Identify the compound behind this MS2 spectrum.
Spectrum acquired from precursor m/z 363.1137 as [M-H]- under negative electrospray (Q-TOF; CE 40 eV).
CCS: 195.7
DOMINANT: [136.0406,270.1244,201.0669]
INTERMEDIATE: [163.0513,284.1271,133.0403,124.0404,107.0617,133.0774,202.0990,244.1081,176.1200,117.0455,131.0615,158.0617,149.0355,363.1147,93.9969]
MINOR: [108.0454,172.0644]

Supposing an [M-H]- ion, M works out to 363.1137 + 1.0073 = 364.1210 Da.
Of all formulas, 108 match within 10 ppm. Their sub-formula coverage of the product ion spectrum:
C15H18FN6O2P -0.9 ppm, 100%
C16H20N4O4S +1.2 ppm, 100%
C16H18ClFN6O -1.3 ppm, 94%
C14H22FN2O6P +2.8 ppm, 91%
Tie-break: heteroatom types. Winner C16H20N4O4S (+1.2 ppm, RDBE 9); runner-up C15H18FN6O2P needs more element kinds.
Explaining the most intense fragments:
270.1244 C15H16N3O2-, loss of CH3NO2S
136.0406 C7H6NO2-, loss of C9H13N3O2S
133.0774 C8H9N2-, loss of C8H10N2O4S
124.0404 C6H6NO2-, loss of C10H13N3O2S
107.0617 C6H7N2-, loss of C10H12N2O4S
Observed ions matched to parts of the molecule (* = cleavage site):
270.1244 *c1cc(C(=O)N2CCN(c3cnccc3C)CC2)co1
107.0617 *N(*)c1cnccc1C
Our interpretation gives N-methyl-4-[4-(4-methylpyridin-3-yl)piperazine-1-carbonyl]furan-2-sulfonamide (C16H20N4O4S): CNS(=O)(=O)c1cc(C(=O)N2CCN(c3cnccc3C)CC2)co1
Heads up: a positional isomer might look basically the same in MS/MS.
